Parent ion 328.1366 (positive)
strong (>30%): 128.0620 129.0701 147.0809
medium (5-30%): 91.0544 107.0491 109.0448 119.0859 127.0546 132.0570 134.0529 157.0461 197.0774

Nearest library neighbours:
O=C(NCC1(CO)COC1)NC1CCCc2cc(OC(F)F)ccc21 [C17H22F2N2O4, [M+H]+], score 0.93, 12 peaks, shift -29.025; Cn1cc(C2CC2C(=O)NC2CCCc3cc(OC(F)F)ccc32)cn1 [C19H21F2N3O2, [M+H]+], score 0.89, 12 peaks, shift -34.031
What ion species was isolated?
[M+H]+
Give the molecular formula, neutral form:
C16H19F2NO4
Label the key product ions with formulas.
147.0809 C10H11O+, 132.0570 C9H8O+, 129.0701 C10H9+, 128.0620 C10H8+, 119.0859 C9H11+, 109.0448 C7H6F+, 107.0491 C7H7O+, 91.0544 C7H7+
Informative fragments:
91.0544 = benzyl/tropylium
SMILES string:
c1c(OC(F)F)ccc2c1CCCC2NC(=O)CCC(=O)OC
MS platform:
Bruker timsTOF Pro 2
Energy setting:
60 eV
Collision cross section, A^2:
178.6
